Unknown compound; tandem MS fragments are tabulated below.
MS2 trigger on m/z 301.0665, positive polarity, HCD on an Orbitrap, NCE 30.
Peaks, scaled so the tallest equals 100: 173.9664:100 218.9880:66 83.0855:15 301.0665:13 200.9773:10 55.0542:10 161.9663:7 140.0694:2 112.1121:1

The [M+H]+ assignment implies a neutral mass of 301.0665 - 1.0073 = 300.0592 Da.
Elemental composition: C11H17BrN4O, +2.2 ppm, RDBE 5.
Product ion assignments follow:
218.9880 C5H8BrN4O+, loss of C6H10
200.9773 C5H6BrN4+, loss of C6H12O
173.9664 C4H5BrN3+, loss of C7H13NO
161.9663 C3H5BrN3+, loss of C8H13NO
83.0855 C6H11+, loss of C5H7BrN4O
55.0542 C4H7+, loss of C7H11BrN4O
It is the C11H17BrN4O compound drawn as C1CCCCC1NC(=O)Cn1cc(Br)c(N)n1.
